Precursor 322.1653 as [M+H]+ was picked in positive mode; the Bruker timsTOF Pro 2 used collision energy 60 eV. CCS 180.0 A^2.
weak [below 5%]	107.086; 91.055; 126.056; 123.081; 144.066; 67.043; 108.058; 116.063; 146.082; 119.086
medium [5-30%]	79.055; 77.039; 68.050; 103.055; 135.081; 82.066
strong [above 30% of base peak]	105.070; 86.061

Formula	C17H23NO5
Smiles	COC(=O)C1CC(O)CN1C(=O)CCOc1cccc(C)c1C
